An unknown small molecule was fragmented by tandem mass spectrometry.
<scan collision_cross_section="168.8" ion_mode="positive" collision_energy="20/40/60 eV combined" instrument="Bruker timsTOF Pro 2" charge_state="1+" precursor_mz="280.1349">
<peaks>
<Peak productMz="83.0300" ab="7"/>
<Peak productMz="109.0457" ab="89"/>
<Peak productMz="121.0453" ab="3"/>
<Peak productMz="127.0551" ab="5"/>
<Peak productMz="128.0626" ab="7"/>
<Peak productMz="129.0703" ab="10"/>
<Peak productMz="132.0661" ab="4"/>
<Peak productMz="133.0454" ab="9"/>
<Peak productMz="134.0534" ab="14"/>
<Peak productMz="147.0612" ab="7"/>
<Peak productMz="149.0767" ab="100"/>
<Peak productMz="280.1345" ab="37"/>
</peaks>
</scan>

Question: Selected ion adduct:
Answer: [M+H]+
Question: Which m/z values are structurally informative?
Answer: 109.0457 = fluorobenzyl
Question: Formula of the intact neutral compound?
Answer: C15H18FNO3
Question: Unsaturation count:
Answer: 7
Question: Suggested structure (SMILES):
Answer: OC1(C(=O)NC2CC(c3ccccc3F)C2)CCOC1
Question: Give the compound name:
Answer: 3-hydroxy-N-[(1r,3r)-3-(2-fluorophenyl)cyclobutyl]oxolane-3-carboxamide
